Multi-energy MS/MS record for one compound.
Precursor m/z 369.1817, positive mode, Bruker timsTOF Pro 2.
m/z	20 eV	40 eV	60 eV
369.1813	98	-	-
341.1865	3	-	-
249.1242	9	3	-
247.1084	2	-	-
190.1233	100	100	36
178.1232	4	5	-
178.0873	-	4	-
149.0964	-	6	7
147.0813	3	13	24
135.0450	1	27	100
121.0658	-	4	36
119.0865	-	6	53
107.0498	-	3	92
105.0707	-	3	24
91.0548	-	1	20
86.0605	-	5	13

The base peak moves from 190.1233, C12H16NO+, at the lowest energy to 135.0450, C8H7O2+, at the highest.
Question: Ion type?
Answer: [M+H]+
Question: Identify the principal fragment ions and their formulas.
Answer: 190.1233 C12H16NO+, 147.0813 C10H11O+, 135.0450 C8H7O2+, 121.0658 C8H9O+, 119.0865 C9H11+, 107.0498 C7H7O+, 105.0707 C8H9+, 91.0548 C7H7+
Question: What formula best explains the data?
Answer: C21H24N2O4
Question: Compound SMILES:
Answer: Cc1ccc2c(c1)CN(C(C)C(=O)NCc1ccc(C(=O)O)cc1)CCO2
